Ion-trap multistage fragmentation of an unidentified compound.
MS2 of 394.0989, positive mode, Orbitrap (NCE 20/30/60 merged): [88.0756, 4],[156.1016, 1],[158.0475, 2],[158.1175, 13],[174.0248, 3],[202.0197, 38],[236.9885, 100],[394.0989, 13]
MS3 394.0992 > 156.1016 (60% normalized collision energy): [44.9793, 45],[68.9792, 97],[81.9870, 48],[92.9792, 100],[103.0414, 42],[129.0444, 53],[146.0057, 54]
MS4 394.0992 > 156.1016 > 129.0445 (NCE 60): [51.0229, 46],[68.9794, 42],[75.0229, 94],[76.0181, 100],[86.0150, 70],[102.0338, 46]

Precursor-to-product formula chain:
C18H21ClN3O3S+ -(C10H7ClN2OS)-> C8H14NO2+
Question: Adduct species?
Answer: [M+H]+
Question: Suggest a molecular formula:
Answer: C18H20ClN3O3S
Question: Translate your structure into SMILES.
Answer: CC1CN(C(=O)Nc2cccnc2-c2ccc(Cl)s2)CC2(CCOC2)O1
